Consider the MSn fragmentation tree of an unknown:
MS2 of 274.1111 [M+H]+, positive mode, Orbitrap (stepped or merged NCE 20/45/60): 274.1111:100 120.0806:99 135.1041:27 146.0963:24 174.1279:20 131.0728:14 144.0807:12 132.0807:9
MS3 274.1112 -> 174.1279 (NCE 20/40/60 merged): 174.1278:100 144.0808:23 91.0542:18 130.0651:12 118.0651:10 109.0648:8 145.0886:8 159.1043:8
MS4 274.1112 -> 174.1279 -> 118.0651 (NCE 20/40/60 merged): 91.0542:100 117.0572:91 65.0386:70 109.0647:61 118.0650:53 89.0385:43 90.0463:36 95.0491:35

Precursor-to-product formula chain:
C12H20NO4S+ -(H4O4S)-> C12H16N+ -(C4H8)-> C8H8N+
{"formula": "C12H19NO4S", "class": "Toluenes", "smiles": "CCN(CC(O)CS(=O)(=O)O)c1cccc(C)c1"}
